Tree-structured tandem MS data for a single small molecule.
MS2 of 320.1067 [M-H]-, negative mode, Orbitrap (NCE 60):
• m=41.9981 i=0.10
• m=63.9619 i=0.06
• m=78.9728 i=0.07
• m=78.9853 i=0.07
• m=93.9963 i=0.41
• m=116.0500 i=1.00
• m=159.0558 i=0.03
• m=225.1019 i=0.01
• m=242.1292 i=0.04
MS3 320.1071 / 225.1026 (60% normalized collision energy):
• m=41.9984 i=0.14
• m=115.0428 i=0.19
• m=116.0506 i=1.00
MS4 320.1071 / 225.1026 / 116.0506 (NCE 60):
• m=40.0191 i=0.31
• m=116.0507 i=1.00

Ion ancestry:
C15H18N3O3S-, minus CH5NO2S gives C14H13N2O-, minus C6H7NO gives C8H6N-
1. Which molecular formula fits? C15H19N3O3S
2. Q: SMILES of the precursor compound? S(C)(=O)(=O)N1CCCC(NC(=O)c2cc3ccccc3[nH]2)C1
